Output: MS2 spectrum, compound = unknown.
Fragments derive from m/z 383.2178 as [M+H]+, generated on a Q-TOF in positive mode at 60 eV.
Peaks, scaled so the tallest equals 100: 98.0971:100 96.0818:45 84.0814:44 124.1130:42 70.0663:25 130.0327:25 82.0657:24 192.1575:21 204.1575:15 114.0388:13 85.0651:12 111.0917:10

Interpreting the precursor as [M+H]+ gives M = 383.2178 - 1.0073, i.e. 382.2105 Da.
Mass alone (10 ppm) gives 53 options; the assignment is C17H32F2N2O3S, error +0.9 ppm, RDBE 2.
Product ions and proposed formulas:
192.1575 C10H20F2N+, loss of C7H13NO3S
124.1130 C8H14N+, loss of C9H19F2NO3S
98.0971 C6H12N+, loss of C11H21F2NO3S
96.0818 C6H10N+, loss of C11H23F2NO3S
84.0814 C5H10N+, loss of C12H23F2NO3S; tetrahydropyridinium (piperidine type)
82.0657 C5H8N+, loss of C12H25F2NO3S
70.0663 C4H8N+, loss of C13H25F2NO3S
Solution: N-(3,3-difluoro-2,2-dimethylpentyl)-1-(oxane-4-sulfonyl)piperidin-4-amine (C17H32F2N2O3S), SMILES CCC(F)(F)C(C)(C)CNC1CCN(S(=O)(=O)C2CCOCC2)CC1.
